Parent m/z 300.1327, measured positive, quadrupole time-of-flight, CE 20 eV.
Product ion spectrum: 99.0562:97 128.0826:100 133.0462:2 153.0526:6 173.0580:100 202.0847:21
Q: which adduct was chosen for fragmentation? [M+H]+. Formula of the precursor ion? C14H17F3N3O+. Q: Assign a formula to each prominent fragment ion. 173.0580 C9H8F3+; 128.0826 C5H10N3O+; 99.0562 C4H7N2O+. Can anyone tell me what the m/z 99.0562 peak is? C4H7N2O+. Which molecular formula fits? C14H16F3N3O. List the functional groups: secondary amine; benzene ring; trifluoromethyl. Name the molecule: [(5-ethyl-1,3,4-oxadiazol-2-yl)methyl][(1R)-1-[4-(trifluoromethyl)phenyl]ethyl]amine. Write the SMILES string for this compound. CCc1nnc(CNC(C)c2ccc(C(F)(F)F)cc2)o1.
